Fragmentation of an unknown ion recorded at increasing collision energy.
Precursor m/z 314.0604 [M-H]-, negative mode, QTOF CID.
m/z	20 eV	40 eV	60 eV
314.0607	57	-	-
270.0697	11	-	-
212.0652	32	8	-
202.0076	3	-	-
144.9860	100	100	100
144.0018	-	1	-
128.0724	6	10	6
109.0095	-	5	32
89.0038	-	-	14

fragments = 270.0697 C13H14ClFNO2-, 212.0652 C11H12ClFN-, 144.9860 C6H3ClFO-, 109.0095 C6H2FO-, 89.0038 C6HO-
formula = C14H15ClFNO4
smiles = O=C(O)C1CCCN(C(=O)COc2ccc(F)c(Cl)c2)C1
